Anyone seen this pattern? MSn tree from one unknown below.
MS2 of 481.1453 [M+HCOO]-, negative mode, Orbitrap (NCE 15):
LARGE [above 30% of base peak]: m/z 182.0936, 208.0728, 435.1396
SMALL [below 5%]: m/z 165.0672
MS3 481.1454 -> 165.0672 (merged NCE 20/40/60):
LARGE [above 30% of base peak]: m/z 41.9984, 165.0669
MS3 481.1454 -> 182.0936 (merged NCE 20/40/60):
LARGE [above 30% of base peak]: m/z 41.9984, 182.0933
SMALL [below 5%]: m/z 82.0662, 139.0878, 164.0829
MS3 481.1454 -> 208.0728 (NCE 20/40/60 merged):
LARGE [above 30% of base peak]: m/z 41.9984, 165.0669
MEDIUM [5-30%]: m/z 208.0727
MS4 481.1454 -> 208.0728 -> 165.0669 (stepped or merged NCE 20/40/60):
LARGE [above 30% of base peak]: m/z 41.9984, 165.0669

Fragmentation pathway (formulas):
C20H20F3N6O5- -(C12H11F3N4O3)-> C8H9N2O2-
C20H20F3N6O5- -(C12H8F3N3O3)-> C8H12N3O2-
C20H20F3N6O5- -(C11H10F3N3O2)-> C9H10N3O3- -(CHNO)-> C8H9N2O2-
Predicted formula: C19H19F3N6O3. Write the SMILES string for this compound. O=C(NCC1CCCC12NC(=O)NC2=O)Nc1ccn(-c2cccc(C(F)(F)F)c2)n1.
